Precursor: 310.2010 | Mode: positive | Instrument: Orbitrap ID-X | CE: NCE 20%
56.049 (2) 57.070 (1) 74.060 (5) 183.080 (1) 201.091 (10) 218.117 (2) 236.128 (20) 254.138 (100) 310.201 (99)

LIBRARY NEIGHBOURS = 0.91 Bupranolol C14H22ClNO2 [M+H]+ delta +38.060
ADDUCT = [M+H]+
FORMULA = C17H27NO4
NEUTRAL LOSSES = C4H8 (butene) to 254.138
CLASS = Benzenoids / Tetralins
SMILES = CC(C)(C)NCC(O)COc1cccc2c1CC(O)C(O)C2
NAME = nadolol
